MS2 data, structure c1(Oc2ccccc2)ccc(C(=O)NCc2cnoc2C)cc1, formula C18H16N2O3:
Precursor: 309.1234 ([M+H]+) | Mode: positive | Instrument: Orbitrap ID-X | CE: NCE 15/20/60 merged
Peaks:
'43.0179','4';'54.0339','13';'81.0333','4';'96.0443','5';'115.0542','5';'141.0698','30';'145.0759','3';'153.0699','4';'169.0648','2';'197.0596','100';'214.0863','12';'226.0864','8';'309.1222','7'
